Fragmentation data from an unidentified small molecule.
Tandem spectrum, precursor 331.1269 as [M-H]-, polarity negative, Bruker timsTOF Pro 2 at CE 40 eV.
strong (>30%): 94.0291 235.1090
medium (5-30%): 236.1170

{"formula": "C15H19F3N2O3", "groups": "amide, alcohol, pyridine, trifluoromethyl", "smiles": "CC(Oc1ncccc1C(=O)NCC1(CCO)CC1)C(F)(F)F"}
